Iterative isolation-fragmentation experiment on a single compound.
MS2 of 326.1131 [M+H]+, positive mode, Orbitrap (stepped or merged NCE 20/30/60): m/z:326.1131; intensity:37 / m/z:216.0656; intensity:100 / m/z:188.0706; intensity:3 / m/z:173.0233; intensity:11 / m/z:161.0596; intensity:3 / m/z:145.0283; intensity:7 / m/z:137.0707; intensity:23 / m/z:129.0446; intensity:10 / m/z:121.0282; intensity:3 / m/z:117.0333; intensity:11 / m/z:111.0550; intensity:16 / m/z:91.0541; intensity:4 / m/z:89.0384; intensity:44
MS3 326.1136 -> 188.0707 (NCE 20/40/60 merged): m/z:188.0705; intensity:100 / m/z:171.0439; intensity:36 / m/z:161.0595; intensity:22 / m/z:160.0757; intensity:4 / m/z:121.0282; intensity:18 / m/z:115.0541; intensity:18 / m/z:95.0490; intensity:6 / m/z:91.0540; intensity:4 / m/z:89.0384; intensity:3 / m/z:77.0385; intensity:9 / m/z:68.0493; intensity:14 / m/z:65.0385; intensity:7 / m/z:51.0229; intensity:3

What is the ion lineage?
C17H16N3O4+ -(C6H6N2O2)-> C11H10NO2+
Determine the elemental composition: C17H15N3O4
SMILES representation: Cc1ccc(=O)n(CCNC(=O)c2cc(=O)c3ccccc3o2)n1
